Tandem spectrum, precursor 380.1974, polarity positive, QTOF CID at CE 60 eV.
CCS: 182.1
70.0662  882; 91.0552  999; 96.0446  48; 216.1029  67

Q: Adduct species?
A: [M+H]+
Q: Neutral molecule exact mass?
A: 379.1896
Q: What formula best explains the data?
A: C22H25N3O3
Q: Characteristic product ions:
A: 91.0552 = benzyl/tropylium, 70.0662 = pyrrolinium (proline/pyrrolidine immonium)
Q: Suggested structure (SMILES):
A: O=C(C1CCCN1C(=O)Cc1ccccc1)N1CCC(Oc2ccccn2)C1
